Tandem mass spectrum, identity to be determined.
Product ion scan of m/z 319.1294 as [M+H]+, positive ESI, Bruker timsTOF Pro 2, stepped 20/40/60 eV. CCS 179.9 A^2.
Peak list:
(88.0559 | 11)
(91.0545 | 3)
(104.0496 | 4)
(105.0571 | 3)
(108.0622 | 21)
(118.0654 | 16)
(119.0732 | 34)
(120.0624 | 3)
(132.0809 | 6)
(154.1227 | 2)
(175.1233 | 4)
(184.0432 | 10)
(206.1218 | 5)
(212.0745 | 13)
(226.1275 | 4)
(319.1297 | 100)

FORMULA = C14H20F2N2O2S
SMILES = CCS(=O)(=O)c1ccc(N2CCN(CC(F)F)CC2)cc1
